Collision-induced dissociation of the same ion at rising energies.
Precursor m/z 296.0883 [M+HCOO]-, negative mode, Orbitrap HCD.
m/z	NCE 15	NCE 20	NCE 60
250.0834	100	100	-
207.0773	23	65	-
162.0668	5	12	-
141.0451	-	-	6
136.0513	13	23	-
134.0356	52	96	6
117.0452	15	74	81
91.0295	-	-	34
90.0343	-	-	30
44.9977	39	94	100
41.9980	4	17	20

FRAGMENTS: 250.0834 C11H12N3O4-; 207.0773 C10H11N2O3-; 162.0668 C8H8N3O-; 136.0513 C6H6N3O-; 134.0356 C6H4N3O-; 117.0452 C7H5N2-; 91.0295 C5H3N2-; 41.9980 CNO-
FORMULA: C11H13N3O4
SMILES: C#Cc1cn(C2CC(O)C(CO)O2)c(=O)nc1N
NAME: 5-Ethynyl-2'-deoxycytidine
